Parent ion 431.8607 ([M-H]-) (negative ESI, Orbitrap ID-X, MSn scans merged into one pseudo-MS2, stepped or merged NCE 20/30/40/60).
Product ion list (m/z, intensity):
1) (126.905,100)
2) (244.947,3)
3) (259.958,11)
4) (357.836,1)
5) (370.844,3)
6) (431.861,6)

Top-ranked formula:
C9H9I2NO3
Formula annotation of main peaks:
259.958 C8H7INO-; 126.905 I-
Which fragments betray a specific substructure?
126.905 = iodide
Number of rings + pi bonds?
5
So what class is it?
Organic acids and derivatives / Carboxylic acids and derivatives
Substance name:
3,5-Diiodo-L-tyrosine
Top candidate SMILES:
NC(Cc1cc(I)c(O)c(I)c1)C(=O)O
Which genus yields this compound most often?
Homo
